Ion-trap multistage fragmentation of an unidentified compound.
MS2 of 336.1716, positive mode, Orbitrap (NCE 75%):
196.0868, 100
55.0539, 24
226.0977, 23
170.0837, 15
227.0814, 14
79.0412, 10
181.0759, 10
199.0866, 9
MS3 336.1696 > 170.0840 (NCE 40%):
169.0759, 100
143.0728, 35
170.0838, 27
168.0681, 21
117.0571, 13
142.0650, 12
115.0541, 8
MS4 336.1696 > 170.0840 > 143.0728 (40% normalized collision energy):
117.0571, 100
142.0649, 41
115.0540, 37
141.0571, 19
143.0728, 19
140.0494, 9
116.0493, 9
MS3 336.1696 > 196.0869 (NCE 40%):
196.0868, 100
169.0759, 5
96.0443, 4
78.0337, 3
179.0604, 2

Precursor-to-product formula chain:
C20H22N3O2+ -(C8H12O2)-> C12H10N3+
{"adduct": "[M+H]+", "formula": "C20H21N3O2", "smiles": "Cc1c(NC(=O)C2CCCCC2)cccc1-c1nc2ncccc2o1"}
